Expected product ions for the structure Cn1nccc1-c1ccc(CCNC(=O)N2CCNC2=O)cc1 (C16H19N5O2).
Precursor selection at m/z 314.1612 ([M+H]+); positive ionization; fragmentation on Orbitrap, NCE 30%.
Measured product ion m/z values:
124.087, int 10 / 163.086, int 11 / 185.107, int 2 / 228.113, int 100 / 286.166, int 6 / 314.161, int 8
